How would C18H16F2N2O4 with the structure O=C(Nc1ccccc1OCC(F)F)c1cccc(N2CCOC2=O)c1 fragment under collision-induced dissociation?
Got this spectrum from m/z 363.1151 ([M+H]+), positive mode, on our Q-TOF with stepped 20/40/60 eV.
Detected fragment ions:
77.039 3%
79.055 3%
91.055 16%
105.034 3%
106.066 9%
116.050 3%
117.058 7%
118.065 4%
134.061 6%
162.055 19%
190.051 100%
363.116 13%
